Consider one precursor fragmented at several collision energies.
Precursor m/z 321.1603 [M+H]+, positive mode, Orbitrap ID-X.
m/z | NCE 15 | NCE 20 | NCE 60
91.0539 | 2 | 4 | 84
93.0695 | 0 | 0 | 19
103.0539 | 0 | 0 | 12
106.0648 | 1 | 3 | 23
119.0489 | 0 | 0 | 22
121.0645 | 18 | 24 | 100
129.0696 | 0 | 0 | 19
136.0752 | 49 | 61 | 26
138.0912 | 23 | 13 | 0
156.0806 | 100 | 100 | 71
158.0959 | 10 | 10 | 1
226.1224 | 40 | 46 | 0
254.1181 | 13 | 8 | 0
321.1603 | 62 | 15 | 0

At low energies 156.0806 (C11H10N+) dominates the spectrum; 121.0645 (C8H9O+) does so at high energies.
- Interpreted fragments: 254.1181 C16H16NO2+, 226.1224 C15H16NO+, 156.0806 C11H10N+, 138.0912 C8H12NO+, 136.0752 C8H10NO+, 121.0645 C8H9O+, 119.0489 C8H7O+, 106.0648 C7H8N+
- What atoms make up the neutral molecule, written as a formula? C20H20N2O2
- Suggested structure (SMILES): O=C(NCCc1ccc(O)cc1)C(c1ccccc1)n1cccc1
